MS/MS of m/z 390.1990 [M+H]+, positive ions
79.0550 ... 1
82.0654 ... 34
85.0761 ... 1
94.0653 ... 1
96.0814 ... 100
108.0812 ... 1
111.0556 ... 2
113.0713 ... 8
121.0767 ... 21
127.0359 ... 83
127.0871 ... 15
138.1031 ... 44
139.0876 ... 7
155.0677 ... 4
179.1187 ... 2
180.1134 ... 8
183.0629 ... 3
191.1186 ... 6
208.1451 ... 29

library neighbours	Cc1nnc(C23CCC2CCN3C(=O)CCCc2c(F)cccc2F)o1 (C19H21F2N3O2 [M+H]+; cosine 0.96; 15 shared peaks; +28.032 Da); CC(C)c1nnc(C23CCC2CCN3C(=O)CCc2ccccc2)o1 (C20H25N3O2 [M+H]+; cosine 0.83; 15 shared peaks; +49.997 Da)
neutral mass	389.1915
candidate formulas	C16H31N5O2S2 (-0.5 ppm), C21H25F2N3O2 (+0.6 ppm), C17H32N3O3PS (+3.9 ppm), C15H27F4N3O4 (-5.3 ppm), C13H26F3N5O5 (+8.0 ppm); 76 CHNOPSFCl formulas within 10 ppm
formula	C21H25F2N3O2
fragments	138.1031 C7H12N3+, 127.0359 C7H5F2+, 113.0713 C5H9N2O+, 96.0814 C6H10N+, 82.0654 C5H8N+
smiles	CC(C)c1nnc(C23CCC2CCN3C(=O)CCCc2c(F)cccc2F)o1
instrument	Bruker timsTOF Pro 2
collision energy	40 eV
ccs	188.6
